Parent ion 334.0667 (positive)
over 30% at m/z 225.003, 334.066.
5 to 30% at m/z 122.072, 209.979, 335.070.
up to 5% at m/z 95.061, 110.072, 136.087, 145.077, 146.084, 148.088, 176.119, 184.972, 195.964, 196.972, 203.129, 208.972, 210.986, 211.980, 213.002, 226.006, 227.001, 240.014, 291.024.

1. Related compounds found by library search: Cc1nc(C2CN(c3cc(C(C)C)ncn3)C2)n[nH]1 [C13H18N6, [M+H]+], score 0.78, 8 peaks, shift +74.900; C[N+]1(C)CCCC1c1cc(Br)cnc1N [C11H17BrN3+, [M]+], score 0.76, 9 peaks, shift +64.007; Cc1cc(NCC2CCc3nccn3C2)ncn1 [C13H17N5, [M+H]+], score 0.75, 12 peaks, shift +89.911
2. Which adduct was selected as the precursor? [M+H]+
3. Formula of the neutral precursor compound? C14H16BrN5
4. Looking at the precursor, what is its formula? C14H17BrN5+
5. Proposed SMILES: Cc1cc(N2CCCC(c3ncc(Br)cn3)C2)ncn1
6. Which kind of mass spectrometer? Bruker timsTOF Pro 2
7. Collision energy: 40 eV
8. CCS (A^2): 170.1
